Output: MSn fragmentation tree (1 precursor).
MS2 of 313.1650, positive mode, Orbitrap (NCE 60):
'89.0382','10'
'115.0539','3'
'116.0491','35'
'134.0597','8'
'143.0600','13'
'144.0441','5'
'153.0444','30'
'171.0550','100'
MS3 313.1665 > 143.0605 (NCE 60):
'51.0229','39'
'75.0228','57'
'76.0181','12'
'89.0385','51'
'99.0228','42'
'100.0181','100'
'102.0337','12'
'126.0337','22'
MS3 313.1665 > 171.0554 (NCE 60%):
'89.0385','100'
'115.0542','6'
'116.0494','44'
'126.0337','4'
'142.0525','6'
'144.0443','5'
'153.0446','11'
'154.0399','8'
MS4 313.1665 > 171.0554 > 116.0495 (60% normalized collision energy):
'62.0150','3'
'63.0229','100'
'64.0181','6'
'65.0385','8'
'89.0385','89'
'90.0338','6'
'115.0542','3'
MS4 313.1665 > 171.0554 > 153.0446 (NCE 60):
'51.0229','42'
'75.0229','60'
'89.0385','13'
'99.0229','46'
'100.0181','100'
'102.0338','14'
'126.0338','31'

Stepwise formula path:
C17H21N4O2+ -(C8H14N2O2)-> C9H7N2+
C17H21N4O2+ -(C7H14N2O)-> C10H7N2O+ -(C2HNO)-> C8H6N+
C17H21N4O2+ -(C7H14N2O)-> C10H7N2O+ -(H2O)-> C10H5N2+
- Give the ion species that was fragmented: [M+H]+
- Molecular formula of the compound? C17H20N4O2
- Structure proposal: CC(=O)N1CCC(NC(=O)c2ccccc2-c2cn[nH]c2)CC1
- Can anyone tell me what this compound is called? N-(1-acetylpiperidin-4-yl)-2-(1H-pyrazol-4-yl)benzamide
